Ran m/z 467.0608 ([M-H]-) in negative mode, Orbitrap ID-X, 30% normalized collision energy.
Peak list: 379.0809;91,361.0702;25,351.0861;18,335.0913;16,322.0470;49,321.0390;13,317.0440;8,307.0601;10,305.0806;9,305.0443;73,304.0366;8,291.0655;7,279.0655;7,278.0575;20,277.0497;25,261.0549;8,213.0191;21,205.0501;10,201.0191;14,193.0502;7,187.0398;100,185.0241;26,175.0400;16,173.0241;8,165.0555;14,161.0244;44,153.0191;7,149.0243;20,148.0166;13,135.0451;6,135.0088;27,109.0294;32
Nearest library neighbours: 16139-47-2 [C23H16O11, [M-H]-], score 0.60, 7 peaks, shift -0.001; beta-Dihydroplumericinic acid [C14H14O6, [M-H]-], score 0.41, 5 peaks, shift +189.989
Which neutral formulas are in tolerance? C18H24ClF2N2O2PS2 (+1.6 ppm), C17H9FN10O6 (-2.1 ppm), C23H16O11 (-2.5 ppm), C15H23ClF2O10S (+2.6 ppm), C14H17N10O3PS2 (+3.6 ppm); 229 CHNOPSFCl formulas within 5 ppm
Provide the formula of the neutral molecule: C23H16O11
Class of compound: 1-benzopyrans
Predicted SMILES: O=C(O)c1cc(=O)c2c(OCC(O)COc3cccc4oc(C(=O)O)cc(=O)c34)cccc2o1
Name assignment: cromolyn
